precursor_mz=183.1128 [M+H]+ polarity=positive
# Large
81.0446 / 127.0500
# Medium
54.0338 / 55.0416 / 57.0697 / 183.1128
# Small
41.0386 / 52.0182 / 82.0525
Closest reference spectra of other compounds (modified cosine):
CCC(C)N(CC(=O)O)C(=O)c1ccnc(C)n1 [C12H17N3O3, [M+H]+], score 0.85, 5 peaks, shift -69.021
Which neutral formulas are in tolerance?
C9H14N2O2 (0.0 ppm), C4H15ClN6 (+4.7 ppm)
Which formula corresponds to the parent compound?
C9H14N2O2
Label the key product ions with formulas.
127.0500 C5H7N2O2+, 81.0446 C4H5N2+, 57.0697 C4H9+
Putative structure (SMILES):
CC(C)(C)n1cc(CC(=O)O)cn1
Instrument:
Orbitrap ID-X, MSn scans merged into one pseudo-MS2
Which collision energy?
stepped or merged NCE 15/20/40/60
